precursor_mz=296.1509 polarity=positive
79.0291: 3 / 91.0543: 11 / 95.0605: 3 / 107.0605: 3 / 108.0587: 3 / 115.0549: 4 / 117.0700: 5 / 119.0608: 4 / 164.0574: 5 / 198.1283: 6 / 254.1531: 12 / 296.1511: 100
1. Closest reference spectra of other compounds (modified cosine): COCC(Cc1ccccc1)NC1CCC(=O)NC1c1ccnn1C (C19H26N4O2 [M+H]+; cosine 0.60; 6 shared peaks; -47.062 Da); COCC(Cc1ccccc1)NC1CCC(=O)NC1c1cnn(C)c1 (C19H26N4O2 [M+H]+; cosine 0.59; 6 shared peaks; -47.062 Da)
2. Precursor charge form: [M+H]+
3. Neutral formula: C16H17N5O
4. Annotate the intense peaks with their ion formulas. 164.0574 C6H6N5O+; 117.0700 C9H9+; 115.0549 C9H7+; 91.0543 C7H7+
5. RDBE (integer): 11
6. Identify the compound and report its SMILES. N1(c2ccc3n[nH]c(=O)n3n2)CCC(c2ccccc2)CC1
7. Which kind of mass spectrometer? Bruker timsTOF Pro 2
8. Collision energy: 20/40/60 eV combined
9. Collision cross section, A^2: 175.7
